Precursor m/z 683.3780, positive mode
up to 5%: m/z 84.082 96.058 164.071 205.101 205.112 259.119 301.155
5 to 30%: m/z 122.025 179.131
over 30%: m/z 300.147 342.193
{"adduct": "[2M+H]+", "formula": "C18H23N5O2", "fragments": "342.193 C18H24N5O2+; 300.147 C15H18N5O2+; 179.131 C9H15N4+; 164.071 C9H10NO2+; 122.025 C6H4NO2+", "smiles": "CC(C)Oc1ccc(C(=O)N2CCC(Nc3cccnn3)CC2)cn1", "instrument": "Bruker timsTOF Pro 2", "collision_energy": "stepped 20/40/60 eV", "ccs": "265.7"}
